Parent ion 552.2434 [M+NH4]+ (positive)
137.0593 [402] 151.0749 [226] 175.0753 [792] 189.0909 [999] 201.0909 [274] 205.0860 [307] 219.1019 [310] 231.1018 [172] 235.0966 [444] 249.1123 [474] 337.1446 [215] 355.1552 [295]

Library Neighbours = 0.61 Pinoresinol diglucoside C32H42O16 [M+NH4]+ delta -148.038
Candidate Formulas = C27H34O11 (-1.0 ppm), C30H35N2O3PS (-1.9 ppm), C22H42ClF2N2O2PS2 (+2.6 ppm), C31H32ClF5 (-3.2 ppm); 214 CHNOPSFCl formulas within 5 ppm
Formula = C27H34O11
Np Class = Shikimates and Phenylpropanoids > Lignans > Furofuranoid lignans
Groups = alcohol, methoxy, glycoside, benzene ring
Smiles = COc1ccc(C2OCC3C(c4ccc(OC5OC(CO)C(O)C(O)C5O)c(OC)c4)OCC23)cc1OC
Name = Phillyrin
Main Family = Oleaceae
Instrument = Orbitrap ID-X
Collision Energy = NCE 20%
